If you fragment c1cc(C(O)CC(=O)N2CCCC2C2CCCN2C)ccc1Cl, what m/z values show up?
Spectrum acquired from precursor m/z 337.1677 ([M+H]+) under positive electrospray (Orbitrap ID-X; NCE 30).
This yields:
| m/z | rel. int. |
|---|---|
| 44.0495 | 12 |
| 84.0806 | 8 |
| 124.1122 | 8 |
| 155.1543 | 47 |
| 181.1337 | 91 |
| 197.1650 | 66 |
| 319.1572 | 39 |
| 337.1679 | 100 |
